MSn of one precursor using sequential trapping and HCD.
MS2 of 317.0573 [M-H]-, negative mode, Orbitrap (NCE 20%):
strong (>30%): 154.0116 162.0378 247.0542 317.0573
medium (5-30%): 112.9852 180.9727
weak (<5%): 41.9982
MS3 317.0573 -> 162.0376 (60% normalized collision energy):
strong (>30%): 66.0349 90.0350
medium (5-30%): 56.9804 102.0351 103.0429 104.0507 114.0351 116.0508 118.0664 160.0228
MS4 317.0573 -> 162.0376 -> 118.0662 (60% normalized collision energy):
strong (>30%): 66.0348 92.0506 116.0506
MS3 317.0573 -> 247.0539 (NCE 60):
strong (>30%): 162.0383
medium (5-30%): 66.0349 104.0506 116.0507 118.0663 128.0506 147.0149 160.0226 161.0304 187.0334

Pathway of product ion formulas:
C13H12F3N2O2S- -(CHF3)-> C12H11N2O2S-
Formula: C13H13F3N2O2S
Smiles: Cc1ccc(-c2c[nH]cc2C(=O)NCC(O)C(F)(F)F)s1
